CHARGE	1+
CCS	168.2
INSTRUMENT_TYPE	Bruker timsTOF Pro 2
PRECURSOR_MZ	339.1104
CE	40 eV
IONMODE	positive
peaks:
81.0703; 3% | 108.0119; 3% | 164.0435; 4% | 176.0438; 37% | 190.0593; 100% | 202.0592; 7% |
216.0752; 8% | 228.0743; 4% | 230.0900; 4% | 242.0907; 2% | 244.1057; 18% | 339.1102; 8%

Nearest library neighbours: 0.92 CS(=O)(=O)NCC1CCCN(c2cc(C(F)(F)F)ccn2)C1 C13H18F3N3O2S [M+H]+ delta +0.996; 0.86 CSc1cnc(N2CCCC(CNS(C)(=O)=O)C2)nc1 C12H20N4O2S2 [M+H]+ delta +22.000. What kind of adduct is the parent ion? [M+H]+. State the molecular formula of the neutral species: C12H17F3N4O2S. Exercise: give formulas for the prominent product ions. 244.1057 C11H13F3N3+, 216.0752 C9H9F3N3+, 202.0592 C8H7F3N3+, 190.0593 C7H7F3N3+, 176.0438 C6H5F3N3+. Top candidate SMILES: CS(=O)(=O)NCC1CCCN(c2nccc(C(F)(F)F)n2)C1. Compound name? N-({1-[4-(trifluoromethyl)pyrimidin-2-yl]piperidin-3-yl}methyl)methanesulfonamide.
